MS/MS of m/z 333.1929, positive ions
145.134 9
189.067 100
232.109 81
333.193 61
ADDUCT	[M+H]+
NEUTRAL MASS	332.1848
FORMULA	C17H24N4O3
FRAGMENTS	232.109 C12H14N3O2+, 189.067 C10H9N2O2+, 145.134 C7H17N2O+
SMILES	c1ccc2nc(N(C)CC(=O)N(CC)CC)n(CCO)c(=O)c2c1
INSTRUMENT	Bruker timsTOF Pro 2
COLLISION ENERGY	20 eV
CCS	176.1
